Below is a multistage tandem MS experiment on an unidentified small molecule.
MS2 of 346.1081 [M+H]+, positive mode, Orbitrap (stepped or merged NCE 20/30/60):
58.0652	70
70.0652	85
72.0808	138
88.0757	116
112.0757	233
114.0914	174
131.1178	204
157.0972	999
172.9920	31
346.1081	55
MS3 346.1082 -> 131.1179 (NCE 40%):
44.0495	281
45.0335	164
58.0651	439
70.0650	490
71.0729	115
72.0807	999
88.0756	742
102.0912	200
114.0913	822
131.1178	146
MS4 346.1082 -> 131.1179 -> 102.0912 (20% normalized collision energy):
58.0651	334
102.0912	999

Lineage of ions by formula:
C15H22Cl2N3O2+ -(C9H7Cl2NO)-> C6H15N2O+ -(CH3N)-> C5H12NO+
{"formula": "C15H21Cl2N3O2", "smiles": "CN1CCOC(CNC(=O)NCCc2cc(Cl)cc(Cl)c2)C1"}
